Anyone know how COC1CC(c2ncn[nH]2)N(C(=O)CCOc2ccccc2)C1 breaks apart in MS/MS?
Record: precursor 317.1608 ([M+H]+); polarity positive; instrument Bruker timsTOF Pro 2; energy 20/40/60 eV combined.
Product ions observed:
# 30-100%
317.161 [C16H21N4O3+], 169.109 [C7H13N4O+]
# 5-30%
223.119 [C10H15N4O2+], 137.083 [C6H9N4+], 120.057 [C6H6N3+], 107.050 [C7H7O+], 100.077 [C5H10NO+], 96.056 [C4H6N3+], 77.039 [C6H5+], 74.060 [C3H8NO+], 70.040 [C2H4N3+], 68.050 [C4H6N+]
